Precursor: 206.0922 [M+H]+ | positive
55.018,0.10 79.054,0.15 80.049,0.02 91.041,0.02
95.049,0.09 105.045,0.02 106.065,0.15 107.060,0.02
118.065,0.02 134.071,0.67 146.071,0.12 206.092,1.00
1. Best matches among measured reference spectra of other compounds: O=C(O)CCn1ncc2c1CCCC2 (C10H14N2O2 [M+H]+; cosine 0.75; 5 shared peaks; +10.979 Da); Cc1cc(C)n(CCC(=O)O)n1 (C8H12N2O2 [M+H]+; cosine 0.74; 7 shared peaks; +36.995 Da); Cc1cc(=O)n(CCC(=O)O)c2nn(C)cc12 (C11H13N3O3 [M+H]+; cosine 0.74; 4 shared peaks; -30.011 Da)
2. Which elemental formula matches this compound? C10H11N3O2
3. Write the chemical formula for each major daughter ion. 146.071 C8H8N3+; 134.071 C7H8N3+; 55.018 C3H3O+
4. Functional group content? carboxylic acid, pyridine, pyrazole
5. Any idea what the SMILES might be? Cc1cnc2nn(CCC(=O)O)cc2c1
6. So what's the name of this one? 3-(5-methyl-2H-pyrazolo[3,4-b]pyridin-2-yl)propanoic acid
7. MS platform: Orbitrap ID-X
8. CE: NCE 20/45/60 merged
